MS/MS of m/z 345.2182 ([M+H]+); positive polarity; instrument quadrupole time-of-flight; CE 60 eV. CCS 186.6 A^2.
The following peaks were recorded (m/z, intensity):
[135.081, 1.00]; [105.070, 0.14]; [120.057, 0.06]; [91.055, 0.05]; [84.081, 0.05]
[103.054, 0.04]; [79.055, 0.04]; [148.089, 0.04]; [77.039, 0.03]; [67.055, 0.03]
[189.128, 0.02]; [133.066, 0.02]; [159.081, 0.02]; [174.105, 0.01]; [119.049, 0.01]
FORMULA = C20H28N2O3
SMILES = COc1cc(C2(C(=O)NC3CCCCNC3=O)CCCC2)ccc1C
